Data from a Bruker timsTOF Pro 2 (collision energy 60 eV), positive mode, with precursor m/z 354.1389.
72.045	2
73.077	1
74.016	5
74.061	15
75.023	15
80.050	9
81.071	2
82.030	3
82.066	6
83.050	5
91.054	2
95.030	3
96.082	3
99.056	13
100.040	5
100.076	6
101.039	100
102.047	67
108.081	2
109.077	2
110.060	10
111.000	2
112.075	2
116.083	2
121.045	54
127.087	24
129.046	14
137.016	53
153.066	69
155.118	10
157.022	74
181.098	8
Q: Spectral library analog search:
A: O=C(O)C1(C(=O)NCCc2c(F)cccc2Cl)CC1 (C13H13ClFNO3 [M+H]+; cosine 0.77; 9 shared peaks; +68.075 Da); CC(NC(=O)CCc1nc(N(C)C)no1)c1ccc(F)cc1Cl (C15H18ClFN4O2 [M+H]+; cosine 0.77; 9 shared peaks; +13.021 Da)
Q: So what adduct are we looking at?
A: [M+H]+
Q: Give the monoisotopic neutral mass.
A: 353.1306
Q: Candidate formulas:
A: C15H20FN5O2S (-1.6 ppm), C9H23Cl2F2N7O (+2.0 ppm), C17H21ClFN3O2 (+2.8 ppm), C14H19N5O6 (-5.4 ppm), C18H16FN5O2 (+8.0 ppm); 67 CHNOPSFCl formulas within 10 ppm
Q: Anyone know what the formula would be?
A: C17H21ClFN3O2
Q: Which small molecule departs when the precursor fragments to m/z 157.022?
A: C9H15N3O2
Q: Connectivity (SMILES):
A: CC(NC(=O)N1CC(NC(=O)C2CCC2)C1)c1c(F)cccc1Cl
Q: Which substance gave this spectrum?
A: N-[1-(2-chloro-6-fluorophenyl)ethyl]-3-cyclobutaneamidoazetidine-1-carboxamide
